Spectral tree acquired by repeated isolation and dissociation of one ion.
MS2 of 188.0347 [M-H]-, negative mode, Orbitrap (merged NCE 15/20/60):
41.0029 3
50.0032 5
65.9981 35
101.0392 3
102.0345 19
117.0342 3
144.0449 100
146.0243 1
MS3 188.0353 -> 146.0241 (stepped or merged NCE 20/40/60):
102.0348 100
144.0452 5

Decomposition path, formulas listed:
C10H6NO3- -(C2H2O)-> C8H4NO2-
Formula	C10H7NO3
Smiles	OC(=O)c1cnoc1-c1ccccc1
Name	5-Phenylisoxazole-4-carboxylic acid
